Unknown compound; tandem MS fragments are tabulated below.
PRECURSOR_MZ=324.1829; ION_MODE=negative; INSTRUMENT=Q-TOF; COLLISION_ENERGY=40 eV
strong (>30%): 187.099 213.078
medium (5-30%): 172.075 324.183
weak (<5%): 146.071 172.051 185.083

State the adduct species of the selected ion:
[M-H]-
State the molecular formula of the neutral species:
C18H23N5O
Structure, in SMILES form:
Cc1cc(C)n(-c2ccc(NC(=O)N3CC4C(C3)C4(C)C)cn2)n1
